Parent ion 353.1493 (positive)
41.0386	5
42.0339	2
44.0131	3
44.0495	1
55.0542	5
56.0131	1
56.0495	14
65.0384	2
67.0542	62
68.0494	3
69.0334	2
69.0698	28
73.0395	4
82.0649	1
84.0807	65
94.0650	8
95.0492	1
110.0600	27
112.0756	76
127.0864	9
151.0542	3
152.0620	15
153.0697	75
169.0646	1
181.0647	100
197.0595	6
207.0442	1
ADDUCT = [M+H]+
FORMULA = C20H20N2O4
FRAGMENTS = 181.0647 C13H9O+; 153.0697 C12H9+; 112.0756 C6H10NO+; 84.0807 C5H10N+; 67.0542 C5H7+
SMILES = NC(=O)C1CCN(C(=O)c2ccccc2-c2ccccc2C(=O)O)CC1
INSTRUMENT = Orbitrap ID-X
COLLISION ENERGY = NCE 60%
